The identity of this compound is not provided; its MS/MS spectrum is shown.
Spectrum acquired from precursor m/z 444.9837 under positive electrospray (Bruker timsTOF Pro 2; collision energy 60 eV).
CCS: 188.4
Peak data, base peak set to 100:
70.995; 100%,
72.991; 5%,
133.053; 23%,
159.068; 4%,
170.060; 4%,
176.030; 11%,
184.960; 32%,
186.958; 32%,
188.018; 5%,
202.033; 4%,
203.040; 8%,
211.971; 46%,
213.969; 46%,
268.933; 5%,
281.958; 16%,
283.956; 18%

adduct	[M+H]+
precursor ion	C17H13BrF3N2O2S+
formula	C17H12BrF3N2O2S
rdbe	11
groups	methoxy; benzene ring; pyridine; thiazole; trifluoromethyl; aryl bromide
smiles	COc1ccc(Br)cc1-c1nc(Cn2cc(C(F)(F)F)ccc2=O)cs1
